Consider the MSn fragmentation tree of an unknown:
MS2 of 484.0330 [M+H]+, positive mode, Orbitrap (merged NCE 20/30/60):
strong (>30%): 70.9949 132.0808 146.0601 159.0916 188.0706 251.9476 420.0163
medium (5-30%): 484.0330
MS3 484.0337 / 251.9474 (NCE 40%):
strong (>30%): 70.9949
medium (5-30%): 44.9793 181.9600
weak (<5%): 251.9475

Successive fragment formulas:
C22H19BrN3O3S+, minus C12H12N2O3 gives C10H7BrNS+
formula: C22H18BrN3O3S
name: (2S)-2-{2-[2-(3-bromophenyl)-1,3-thiazol-4-yl]acetamido}-3-(1H-indol-3-yl)propanoic acid
smiles: O=C(Cc1csc(-c2cccc(Br)c2)n1)NC(Cc1c[nH]c2ccccc12)C(=O)O
